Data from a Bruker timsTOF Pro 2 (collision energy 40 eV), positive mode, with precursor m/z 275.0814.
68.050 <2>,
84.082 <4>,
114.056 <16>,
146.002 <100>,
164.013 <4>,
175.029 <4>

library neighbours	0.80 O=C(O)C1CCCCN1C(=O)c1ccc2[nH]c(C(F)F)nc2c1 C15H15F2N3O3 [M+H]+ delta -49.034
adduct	[M+H]+
formula	C9H14N4O4S
fragments	175.029 C4H7N4O2S+, 146.002 C3H4N3O2S+, 114.056 C5H8NO2+, 84.082 C5H10N+
smiles	C(C1CC1)N(CC(=O)O)S(=O)(=O)c1cnn(C)n1
